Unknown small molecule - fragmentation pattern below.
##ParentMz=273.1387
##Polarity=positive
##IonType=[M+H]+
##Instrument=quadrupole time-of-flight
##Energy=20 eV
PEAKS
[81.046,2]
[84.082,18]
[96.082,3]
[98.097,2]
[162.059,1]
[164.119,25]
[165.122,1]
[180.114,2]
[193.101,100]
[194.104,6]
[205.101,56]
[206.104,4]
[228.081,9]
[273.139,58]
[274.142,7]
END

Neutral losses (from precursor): C2H7N (dimethylamine or ethylamine) to 228.081
Assigned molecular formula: C11H20N4O2S
Double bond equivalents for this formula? 4
Moieties: tertiary amine, sulfonamide, piperidine, imidazole
Enter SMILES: c1(CN2CCCC(S(=O)(=O)N(C)C)C2)ncc[nH]1
